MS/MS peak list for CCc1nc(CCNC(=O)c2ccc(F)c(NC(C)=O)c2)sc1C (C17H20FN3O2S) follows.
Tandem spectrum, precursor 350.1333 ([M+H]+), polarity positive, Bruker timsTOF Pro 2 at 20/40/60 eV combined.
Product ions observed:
* <90.034, 24>
* <110.041, 128>
* <138.036, 67>
* <139.046, 97>
* <152.051, 22>
* <154.069, 1000>
* <156.066, 51>
* <180.046, 154>
* <350.134, 320>
CCS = 186.8
